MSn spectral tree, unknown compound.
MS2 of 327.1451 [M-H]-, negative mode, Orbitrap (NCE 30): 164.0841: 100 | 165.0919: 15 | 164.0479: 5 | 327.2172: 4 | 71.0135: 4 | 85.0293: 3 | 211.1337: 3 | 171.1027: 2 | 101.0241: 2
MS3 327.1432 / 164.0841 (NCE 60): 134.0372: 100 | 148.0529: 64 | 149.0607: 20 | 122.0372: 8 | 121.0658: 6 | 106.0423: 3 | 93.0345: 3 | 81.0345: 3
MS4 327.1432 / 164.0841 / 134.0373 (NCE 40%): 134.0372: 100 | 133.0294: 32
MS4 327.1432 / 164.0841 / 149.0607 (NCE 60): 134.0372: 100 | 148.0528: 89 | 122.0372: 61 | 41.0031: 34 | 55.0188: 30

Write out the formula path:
C16H23O7-, minus C6H11O5 gives C10H12O2-, minus C2H6 gives C8H6O2-
C16H23O7-, minus C6H11O5 gives C10H12O2-, minus CH3 gives C9H9O2-
Formula: C16H24O7
Smiles: Cc1cc(O)c(C(C)C)cc1OC1OC(CO)C(O)C(O)C1O
Name: Zataroside B
Reported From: Origanum vulgare, Origanum syriacum
